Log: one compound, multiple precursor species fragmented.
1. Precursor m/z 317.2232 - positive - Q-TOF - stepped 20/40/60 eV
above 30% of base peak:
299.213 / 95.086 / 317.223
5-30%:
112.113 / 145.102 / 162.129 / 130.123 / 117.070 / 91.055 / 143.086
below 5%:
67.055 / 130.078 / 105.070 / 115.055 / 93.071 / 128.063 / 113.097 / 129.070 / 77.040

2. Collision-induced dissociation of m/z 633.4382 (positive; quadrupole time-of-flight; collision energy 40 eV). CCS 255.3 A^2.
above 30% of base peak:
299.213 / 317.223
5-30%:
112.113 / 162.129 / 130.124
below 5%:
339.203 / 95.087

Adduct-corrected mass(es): 316.2159 from 317.2232 as [M+H]+; 316.2155 from 633.4382 as [2M+H]+.
1. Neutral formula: C19H28N2O2
2. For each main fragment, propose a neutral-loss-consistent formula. from the [2M+H]+ precursor, 317.223 C19H29N2O2+, 299.213 C19H27N2O+, 162.129 C11H16N+, 130.124 C7H16NO+, 112.113 C7H14N+
3. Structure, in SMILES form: C1CCC(O)CC1CNC(=O)NCC1(C)Cc2ccccc2C1
